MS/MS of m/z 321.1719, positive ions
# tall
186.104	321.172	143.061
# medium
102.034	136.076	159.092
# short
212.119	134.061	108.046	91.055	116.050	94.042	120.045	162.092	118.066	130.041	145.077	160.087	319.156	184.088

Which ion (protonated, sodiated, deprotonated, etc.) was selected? [M+H]+
Best-fit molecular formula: C19H20N4O
Main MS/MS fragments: 212.119 C13H14N3+, 186.104 C11H12N3+, 159.092 C10H11N2+, 143.061 C9H7N2+, 136.076 C8H10NO+, 134.061 C8H8NO+, 108.046 C6H6NO+, 102.034 C7H4N+
Please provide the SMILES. Cc1nc2ccccc2nc1N1CCN(c2ccc(O)cc2)CC1
Which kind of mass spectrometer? Bruker timsTOF Pro 2
Which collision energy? stepped 20/40/60 eV
Collision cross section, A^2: 175.0
